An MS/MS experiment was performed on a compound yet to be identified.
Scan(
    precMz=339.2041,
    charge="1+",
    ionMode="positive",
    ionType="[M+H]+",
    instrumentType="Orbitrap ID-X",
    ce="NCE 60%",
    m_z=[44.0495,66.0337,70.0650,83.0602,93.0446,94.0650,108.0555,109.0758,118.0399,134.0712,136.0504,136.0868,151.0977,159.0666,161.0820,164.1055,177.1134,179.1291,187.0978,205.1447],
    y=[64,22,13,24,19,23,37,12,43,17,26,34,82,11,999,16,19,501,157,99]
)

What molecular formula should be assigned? C17H22N8
Substructures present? aniline nitrogen; piperazine; pyrimidine
Can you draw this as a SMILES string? CCNc1cc(C)nc(N2CCN(c3ncnc4[nH]ccc34)CC2)n1
